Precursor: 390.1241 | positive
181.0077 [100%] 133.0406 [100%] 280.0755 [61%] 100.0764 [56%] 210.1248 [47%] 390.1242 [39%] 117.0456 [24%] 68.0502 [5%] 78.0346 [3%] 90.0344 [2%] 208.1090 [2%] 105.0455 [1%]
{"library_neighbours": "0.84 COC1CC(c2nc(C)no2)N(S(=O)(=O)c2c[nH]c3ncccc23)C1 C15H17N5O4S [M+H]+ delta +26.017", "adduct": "[M+H]+", "neutral_mass": "389.1158", "candidate_formulas": "C17H19N5O4S (+2.7 ppm), C20H15F4N3O (+4.4 ppm), C12H24ClN3O9 (-8.4 ppm); 131 CHNOPSFCl formulas within 10 ppm", "formula": "C17H19N5O4S", "fragments": "280.0755 C12H14N3O3S+, 210.1248 C10H16N3O2+, 181.0077 C7H5N2O2S+, 133.0406 C7H5N2O+, 117.0456 C7H5N2+, 100.0764 C5H10NO+, 78.0346 C5H4N+, 68.0502 C4H6N+", "smiles": "COC1CC(c2nc(C3CC3)no2)N(S(=O)(=O)c2c[nH]c3ncccc23)C1", "instrument": "Bruker timsTOF Pro 2", "collision_energy": "20/40/60 eV combined", "ccs": "187.8"}
